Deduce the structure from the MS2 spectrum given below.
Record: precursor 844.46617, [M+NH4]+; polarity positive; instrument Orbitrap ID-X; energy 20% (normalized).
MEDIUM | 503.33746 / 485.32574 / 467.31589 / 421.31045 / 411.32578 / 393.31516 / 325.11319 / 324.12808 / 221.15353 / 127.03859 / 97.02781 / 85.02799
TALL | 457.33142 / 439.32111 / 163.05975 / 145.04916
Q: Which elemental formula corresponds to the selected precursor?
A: C42H70NO16+
Q: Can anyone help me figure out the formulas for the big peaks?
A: 457.33142 C29H45O4+; 439.32111 C29H43O3+; 145.04916 C6H9O4+
Q: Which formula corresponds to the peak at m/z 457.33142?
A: C29H45O4+
Q: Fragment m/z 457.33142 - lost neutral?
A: C13H25NO12
Q: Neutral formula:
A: C42H66O16
Q: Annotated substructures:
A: carboxylic acid; ester; alcohol; glycoside
Q: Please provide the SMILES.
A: OC1C(OC(=O)C23CCC(C)C(C)(O)C2C2=CCC4C5(C)CCC(O)C(C)(C(=O)O)C5CCC4(C)C2(C)CC3)OC(COC2OC(CO)C(O)C(O)C2O)C(O)C1O
